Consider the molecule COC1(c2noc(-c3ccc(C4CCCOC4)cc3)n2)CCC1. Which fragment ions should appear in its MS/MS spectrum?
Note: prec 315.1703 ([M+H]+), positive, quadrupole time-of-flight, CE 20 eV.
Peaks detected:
above 30% of base peak: 283.145
5-30%: 85.065,189.091
below 5%: 315.171
